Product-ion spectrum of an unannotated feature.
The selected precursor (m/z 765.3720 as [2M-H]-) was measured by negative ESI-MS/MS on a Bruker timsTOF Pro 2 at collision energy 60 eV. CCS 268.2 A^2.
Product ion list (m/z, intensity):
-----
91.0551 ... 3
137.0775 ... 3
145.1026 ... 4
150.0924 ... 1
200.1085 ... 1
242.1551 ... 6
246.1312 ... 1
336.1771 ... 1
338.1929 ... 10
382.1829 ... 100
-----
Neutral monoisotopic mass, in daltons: 383.1897
Which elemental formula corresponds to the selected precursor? C46H51F2N2O6-
What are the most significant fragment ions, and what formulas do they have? 382.1829 C23H25FNO3-, 338.1929 C22H25FNO-, 242.1551 C16H20NO-, 145.1026 C11H13-, 137.0775 C9H10F-
Elemental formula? C23H26FNO3
What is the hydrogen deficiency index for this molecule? 11
Key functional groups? carboxylic acid; amide; benzene ring; piperidine; aryl fluoride
Best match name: 2-({1-[2-(4-fluorophenyl)-2-methylpropanoyl]piperidin-4-yl}methyl)benzoic acid
Annotation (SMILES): CC(C)(C(=O)N1CCC(Cc2ccccc2C(=O)O)CC1)c1ccc(F)cc1
